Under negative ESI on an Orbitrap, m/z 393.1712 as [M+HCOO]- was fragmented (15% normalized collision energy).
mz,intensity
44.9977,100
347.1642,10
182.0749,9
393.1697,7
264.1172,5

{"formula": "C16H24N6OS", "rdbe": "8", "groups": "alcohol, piperidine", "smiles": "c1(C2CCCCC2)nsc(N2CCC(O)(c3ncnn3C)CC2)n1"}
